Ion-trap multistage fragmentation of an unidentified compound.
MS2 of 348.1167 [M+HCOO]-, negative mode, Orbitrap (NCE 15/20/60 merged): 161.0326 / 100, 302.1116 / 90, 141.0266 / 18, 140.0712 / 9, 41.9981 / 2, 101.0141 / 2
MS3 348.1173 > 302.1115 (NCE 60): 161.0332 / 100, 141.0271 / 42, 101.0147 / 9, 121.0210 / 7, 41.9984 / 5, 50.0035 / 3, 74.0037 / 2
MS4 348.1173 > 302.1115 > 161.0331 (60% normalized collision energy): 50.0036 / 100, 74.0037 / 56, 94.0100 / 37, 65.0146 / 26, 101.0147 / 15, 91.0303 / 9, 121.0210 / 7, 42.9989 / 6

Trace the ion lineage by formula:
C14H17F3N3O4- -(CH2O2)-> C13H15F3N3O2- -(C7H11NO2)-> C6H4F3N2-
- Candidate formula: C13H16F3N3O2
- Putative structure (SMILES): O=C(Nc1ccc(C(F)(F)F)nc1)NC1(CO)CCCC1
